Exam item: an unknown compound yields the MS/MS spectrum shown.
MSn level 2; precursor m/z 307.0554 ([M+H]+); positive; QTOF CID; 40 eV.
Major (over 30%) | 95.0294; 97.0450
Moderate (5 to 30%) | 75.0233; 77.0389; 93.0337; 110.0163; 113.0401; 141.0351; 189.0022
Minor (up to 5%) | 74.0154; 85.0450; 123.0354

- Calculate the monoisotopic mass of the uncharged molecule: 306.0474
- Can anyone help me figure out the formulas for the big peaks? 97.0450 C6H6F+; 95.0294 C6H4F+; 77.0389 C6H5+
- Provide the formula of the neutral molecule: C14H11FN2O3S
- Substructures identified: methoxy; benzene ring; imidazole; aryl fluoride
- Tentative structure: COc1cc(F)ccc1S(=O)(=O)n1cnc2ccccc21
- Which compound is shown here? 1-(4-fluoro-2-methoxybenzenesulfonyl)-1H-1,3-benzodiazole
